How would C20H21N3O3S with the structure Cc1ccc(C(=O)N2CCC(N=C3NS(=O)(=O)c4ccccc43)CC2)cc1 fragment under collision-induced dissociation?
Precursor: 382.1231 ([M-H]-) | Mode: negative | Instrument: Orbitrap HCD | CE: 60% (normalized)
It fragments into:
strong (>30%): 181.008 102.035
medium (5-30%): 134.061 117.046 180.012 41.998 143.061 63.962
